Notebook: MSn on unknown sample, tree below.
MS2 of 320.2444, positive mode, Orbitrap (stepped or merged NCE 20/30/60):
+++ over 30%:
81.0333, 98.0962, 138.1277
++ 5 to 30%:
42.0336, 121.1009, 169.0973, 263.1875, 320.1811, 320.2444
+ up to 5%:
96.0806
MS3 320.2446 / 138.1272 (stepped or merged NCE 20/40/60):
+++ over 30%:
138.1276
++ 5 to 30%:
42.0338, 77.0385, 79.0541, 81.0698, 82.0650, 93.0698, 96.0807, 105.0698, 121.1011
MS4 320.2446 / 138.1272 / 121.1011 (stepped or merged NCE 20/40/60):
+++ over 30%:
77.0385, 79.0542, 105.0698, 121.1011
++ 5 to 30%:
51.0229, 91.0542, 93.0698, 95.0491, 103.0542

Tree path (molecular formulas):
C17H30N5O+, minus C8H14N4O gives C9H16N+, minus H3N gives C9H13+
ADDUCT: [M+H]+
FORMULA: C17H29N5O
SMILES: CC1(C)CC(=NNC(=O)c2cc(C(C)(C)C)[nH]n2)CC(C)(C)N1
NAME: 3-tert-butyl-N'-(2,2,6,6-tetramethyl-4-piperidinylidene)-1H-pyrazole-5-carbohydrazide
